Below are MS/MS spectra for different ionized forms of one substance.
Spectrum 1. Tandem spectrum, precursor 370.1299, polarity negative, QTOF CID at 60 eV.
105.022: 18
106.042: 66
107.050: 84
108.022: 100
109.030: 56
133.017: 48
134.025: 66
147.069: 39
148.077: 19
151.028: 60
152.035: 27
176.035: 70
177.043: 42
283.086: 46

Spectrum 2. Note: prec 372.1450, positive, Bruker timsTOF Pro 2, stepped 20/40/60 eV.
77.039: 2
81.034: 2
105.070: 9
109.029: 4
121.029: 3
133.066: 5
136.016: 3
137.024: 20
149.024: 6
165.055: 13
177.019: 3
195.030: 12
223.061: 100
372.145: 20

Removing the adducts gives 371.1372 from 370.1299 as [M-H]-, 371.1377 from 372.1450 as [M+H]+.
FORMULA: C20H21NO6
FRAGMENTS: from the [M-H]- precursor, 283.086 C16H13NO4-, 177.043 C9H7NO3-, 176.035 C9H6NO3-, 107.050 C7H7O-, 106.042 C7H6O-
SMILES: CCOc1cc(C(=O)NC2COc3ccccc3C2)ccc1OCC(=O)O
